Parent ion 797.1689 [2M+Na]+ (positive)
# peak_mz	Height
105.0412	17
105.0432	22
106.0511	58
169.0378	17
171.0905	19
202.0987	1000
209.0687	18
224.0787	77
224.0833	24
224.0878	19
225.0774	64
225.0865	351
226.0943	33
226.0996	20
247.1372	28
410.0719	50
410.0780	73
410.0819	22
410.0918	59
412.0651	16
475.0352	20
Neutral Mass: 387.0889
Formula: C18H17N3O5S
Precursor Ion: C36H34N6NaO10S2+
Smiles: Cc1c(NS(=O)(=O)c2ccc(C(=O)O)cc2)c(=O)n(-c2ccccc2)n1C
Instrument: Bruker timsTOF Pro 2
Collision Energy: 60 eV
Ccs: 278.5
